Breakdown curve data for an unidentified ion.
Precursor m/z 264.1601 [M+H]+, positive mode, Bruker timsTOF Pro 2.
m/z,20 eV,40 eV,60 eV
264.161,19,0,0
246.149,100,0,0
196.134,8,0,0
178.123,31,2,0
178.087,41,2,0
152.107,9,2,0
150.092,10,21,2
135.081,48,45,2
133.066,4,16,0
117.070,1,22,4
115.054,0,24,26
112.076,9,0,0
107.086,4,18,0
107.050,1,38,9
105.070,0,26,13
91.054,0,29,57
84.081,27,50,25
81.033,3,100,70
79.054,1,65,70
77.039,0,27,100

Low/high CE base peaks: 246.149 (C15H20NO2+) / 77.039 (C6H5+).
Fragments	246.149 C15H20NO2+, 178.123 C11H16NO+, 178.087 C10H12NO2+, 150.092 C9H12NO+, 135.081 C9H11O+, 133.066 C9H9O+, 117.070 C9H9+, 115.054 C9H7+
Formula	C15H21NO3
Smiles	C1CCN(C(=O)CC2(O)CCC2)C(c2ccco2)C1
